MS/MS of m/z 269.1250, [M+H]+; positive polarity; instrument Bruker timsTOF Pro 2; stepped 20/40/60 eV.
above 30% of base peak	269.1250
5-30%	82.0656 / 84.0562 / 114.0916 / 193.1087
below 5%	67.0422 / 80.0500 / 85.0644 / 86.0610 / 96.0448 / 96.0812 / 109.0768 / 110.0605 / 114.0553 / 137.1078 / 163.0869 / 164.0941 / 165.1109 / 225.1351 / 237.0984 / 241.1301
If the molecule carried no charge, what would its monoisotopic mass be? 268.1172. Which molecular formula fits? C11H16N4O4. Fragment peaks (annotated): 241.1301 C10H17N4O3+; 193.1087 C9H13N4O+; 114.0916 C6H12NO+; 84.0562 C3H6N3+; 82.0656 C5H8N+. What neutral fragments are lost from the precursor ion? CO (carbon monoxide) to 241.1301. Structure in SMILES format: COCC1(C(=O)O)CCCN1C(=O)c1cnnn1C.
